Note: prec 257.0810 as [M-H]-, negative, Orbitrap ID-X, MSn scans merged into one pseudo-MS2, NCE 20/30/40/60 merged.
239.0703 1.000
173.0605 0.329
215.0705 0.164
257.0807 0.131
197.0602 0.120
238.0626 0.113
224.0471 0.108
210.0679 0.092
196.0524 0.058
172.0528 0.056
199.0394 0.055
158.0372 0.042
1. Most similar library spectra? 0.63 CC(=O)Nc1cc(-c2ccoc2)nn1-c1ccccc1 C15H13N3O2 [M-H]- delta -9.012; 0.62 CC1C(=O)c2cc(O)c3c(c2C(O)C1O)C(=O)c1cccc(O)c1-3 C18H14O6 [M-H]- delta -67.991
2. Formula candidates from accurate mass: C10H15ClN4O2 (-0.3 ppm), C9H15N4O3P (+0.4 ppm), C10H14F4O3 (+1.4 ppm), C15H14O4 (-3.6 ppm), C9H19ClO6 (+4.9 ppm); 14 CHNOPSFCl formulas within 5 ppm
3. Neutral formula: C15H14O4
4. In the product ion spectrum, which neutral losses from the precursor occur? H2O (water) to 239.0703
5. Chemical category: Naphthols and derivatives
6. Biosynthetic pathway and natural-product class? Polyketides > Naphthalenes > Naphthalenes and derivatives
7. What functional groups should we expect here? ketone, phenol, alcohol, benzene ring
8. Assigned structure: CC(=O)c1c(O)cc2cccc3c2c1CC(C)(O)O3
9. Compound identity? Beijinchrome D
10. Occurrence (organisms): Nocardia beijingensis
